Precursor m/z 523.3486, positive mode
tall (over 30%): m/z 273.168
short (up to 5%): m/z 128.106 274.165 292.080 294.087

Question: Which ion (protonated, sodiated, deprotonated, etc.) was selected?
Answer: [2M+Na]+
Question: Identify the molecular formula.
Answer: C13H22N4O
Question: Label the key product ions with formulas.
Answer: 273.168 C13H22N4NaO+
Question: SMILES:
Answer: N1(C(=O)Nc2cn[nH]c2)CCCC(C(C)C)CC1
Question: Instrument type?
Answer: Bruker timsTOF Pro 2
Question: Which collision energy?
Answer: 40 eV
Question: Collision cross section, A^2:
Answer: 238.0
